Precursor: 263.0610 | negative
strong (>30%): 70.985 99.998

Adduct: [M-H]-
Neutral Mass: 264.0681
Formula: C11H12N4O2S
Smiles: O=C(NCCc1cccc(O)c1)Nc1cnns1
Name: 1-[2-(3-hydroxyphenyl)ethyl]-3-(1,2,3-thiadiazol-5-yl)urea
Instrument: Bruker timsTOF Pro 2
Collision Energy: 40 eV
Ccs: 153.8
